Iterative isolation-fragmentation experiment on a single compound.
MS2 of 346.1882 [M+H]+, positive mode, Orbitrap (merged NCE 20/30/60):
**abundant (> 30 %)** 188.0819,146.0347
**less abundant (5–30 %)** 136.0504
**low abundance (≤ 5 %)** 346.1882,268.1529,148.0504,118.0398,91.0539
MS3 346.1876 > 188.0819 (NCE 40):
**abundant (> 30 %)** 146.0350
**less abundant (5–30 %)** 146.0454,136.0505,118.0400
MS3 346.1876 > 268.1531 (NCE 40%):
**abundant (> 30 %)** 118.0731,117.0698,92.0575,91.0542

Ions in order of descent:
C17H24N5O3+ -(C7H14N2O2)-> C10H10N3O+
Question: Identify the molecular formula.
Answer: C17H23N5O3
Question: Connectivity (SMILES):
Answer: COCC(=O)N1CCN(C(=O)c2cnc3c(cnn3C(C)C)c2)CC1
